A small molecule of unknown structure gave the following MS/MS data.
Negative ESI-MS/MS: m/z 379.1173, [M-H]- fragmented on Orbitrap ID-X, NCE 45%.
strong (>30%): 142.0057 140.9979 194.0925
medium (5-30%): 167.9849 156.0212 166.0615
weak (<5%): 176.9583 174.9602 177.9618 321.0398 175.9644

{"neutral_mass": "380.1251", "fragments": "194.0925 C9H12N3O2-, 166.0615 C7H8N3O2-", "formula": "C17H21ClN4O4", "rdbe": "9", "smiles": "COc1ccc(Cl)cc1NC(=O)CN1CCC2(CC1)NC(=O)N(C)C2=O"}
